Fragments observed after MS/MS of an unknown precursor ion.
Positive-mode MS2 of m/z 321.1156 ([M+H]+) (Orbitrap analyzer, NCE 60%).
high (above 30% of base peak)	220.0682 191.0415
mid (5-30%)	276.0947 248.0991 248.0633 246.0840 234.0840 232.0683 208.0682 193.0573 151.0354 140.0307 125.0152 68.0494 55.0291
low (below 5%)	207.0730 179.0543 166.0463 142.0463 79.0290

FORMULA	C15H14F2N4O2
SMILES	NC(=O)C1CN(c2ccc(-c3c(F)cccc3F)nn2)CCO1
